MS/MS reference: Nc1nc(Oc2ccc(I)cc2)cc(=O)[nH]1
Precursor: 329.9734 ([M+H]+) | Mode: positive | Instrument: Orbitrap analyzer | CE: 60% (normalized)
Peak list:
m/z (Th),rel. int.
43.0290,9
68.0128,26
93.0571,11
94.0411,48
118.0412,17
118.0523,21
121.0282,61
133.0520,19
146.0711,32
161.0470,100
162.0660,21
175.0741,20
203.0689,16
244.9572,7
287.9523,9
